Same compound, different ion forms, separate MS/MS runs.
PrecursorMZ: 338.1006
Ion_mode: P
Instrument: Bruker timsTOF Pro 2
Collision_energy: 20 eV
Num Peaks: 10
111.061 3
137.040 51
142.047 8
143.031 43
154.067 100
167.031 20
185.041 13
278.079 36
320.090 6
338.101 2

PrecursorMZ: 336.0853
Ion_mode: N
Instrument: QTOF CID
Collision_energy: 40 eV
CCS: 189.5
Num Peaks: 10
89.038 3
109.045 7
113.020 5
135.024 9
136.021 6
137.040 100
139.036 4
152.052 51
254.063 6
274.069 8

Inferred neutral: 337.0933 from 338.1006 as [M+H]+; 337.0926 from 336.0853 as [M-H]-
- Molecular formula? C17H14F3NO3
- Assign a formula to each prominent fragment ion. from the [M-H]- precursor, 274.069 C15H10F2NO2-; 152.052 C8H7FNO-; 137.040 C8H6FO-; 113.020 C6H3F2-; 109.045 C7H6F-
- Translate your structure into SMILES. Cc1cc(F)cc(C(=O)NC(CC(=O)O)c2ccc(F)cc2F)c1
